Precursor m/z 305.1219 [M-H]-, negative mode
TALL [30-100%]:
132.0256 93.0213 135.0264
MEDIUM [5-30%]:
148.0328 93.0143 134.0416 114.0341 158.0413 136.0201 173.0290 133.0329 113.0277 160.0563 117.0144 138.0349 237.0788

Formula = C15H16F2N4O
Fragments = 134.0416 C8H5FN-; 132.0256 C8H3FN-; 93.0143 C6H2F-
Groups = amide, benzene ring, aryl fluoride
Smiles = C(=O)(NC1(c2ccc(F)cc2F)CCC1)c1cnnn1CC
Instrument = Bruker timsTOF Pro 2
Collision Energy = 60 eV
Ccs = 168.4
